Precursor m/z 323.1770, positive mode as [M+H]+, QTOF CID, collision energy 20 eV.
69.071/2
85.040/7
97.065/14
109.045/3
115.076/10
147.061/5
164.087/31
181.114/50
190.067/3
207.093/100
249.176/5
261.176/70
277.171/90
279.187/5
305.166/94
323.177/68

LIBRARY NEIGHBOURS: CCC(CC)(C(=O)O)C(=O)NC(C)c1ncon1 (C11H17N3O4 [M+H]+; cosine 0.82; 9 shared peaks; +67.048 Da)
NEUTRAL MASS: 322.1693
FORMULA: C17H23FN2O3
RDBE: 7
SMILES: CCC(CC)(C(=O)O)C(=O)N1CC(N)C(c2cccc(F)c2)C1
NAME: rac-2-[(3R,4S)-3-amino-4-(3-fluorophenyl)pyrrolidine-1-carbonyl]-2-ethylbutanoic acid
